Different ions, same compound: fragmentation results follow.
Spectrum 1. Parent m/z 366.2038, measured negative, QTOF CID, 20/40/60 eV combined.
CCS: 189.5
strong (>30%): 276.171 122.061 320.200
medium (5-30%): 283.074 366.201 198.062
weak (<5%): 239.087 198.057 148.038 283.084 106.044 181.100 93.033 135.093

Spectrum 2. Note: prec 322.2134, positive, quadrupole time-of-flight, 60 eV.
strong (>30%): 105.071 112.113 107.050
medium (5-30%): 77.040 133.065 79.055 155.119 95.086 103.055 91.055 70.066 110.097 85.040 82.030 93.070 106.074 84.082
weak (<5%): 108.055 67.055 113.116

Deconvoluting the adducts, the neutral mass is 321.2056 from 366.2038 as [M+HCOO]-, 321.2061 from 322.2134 as [M+H]+.
{"formula": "C17H27N3O3", "fragments": "from the [M+HCOO]- precursor, 276.171 C15H22N3O2-, 122.061 C7H8NO-", "smiles": "O=C(NCc1ccccc1OCCO)NCC1CCCCCN1"}
